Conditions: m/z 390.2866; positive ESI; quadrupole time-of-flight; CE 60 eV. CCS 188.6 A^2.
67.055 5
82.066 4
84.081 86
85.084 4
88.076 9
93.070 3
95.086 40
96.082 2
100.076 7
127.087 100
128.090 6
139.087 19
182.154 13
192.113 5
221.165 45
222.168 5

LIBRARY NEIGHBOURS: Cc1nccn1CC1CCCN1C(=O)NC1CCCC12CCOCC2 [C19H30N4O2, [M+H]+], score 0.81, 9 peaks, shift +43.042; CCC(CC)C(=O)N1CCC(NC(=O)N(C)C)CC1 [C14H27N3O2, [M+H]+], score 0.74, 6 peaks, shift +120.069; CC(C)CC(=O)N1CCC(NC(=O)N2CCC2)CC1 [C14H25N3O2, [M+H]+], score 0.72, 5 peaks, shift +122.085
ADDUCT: [M+H]+
FORMULA: C21H35N5O2
FRAGMENTS: 221.165 C13H21N2O+, 127.087 C6H11N2O+, 84.081 C5H10N+
GROUPS: tertiary amine, urea, morpholine, pyrrolidine, imidazole
SMILES: c1cn(CC2CCCN2C(=O)NCC2(N3CCOCC3)CCCCC2)c(C)n1
NAME: 2-[(2-methyl-1H-imidazol-1-yl)methyl]-N-{[1-(morpholin-4-yl)cyclohexyl]methyl}pyrrolidine-1-carboxamide
